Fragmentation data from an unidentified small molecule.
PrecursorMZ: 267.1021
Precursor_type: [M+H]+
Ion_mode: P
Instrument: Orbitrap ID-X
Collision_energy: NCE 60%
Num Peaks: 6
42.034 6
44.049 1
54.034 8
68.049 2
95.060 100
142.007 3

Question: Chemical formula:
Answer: C10H14N6OS
Question: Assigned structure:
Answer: Cc1nnc(NC(=O)N(C)Cc2cnn(C)c2)s1
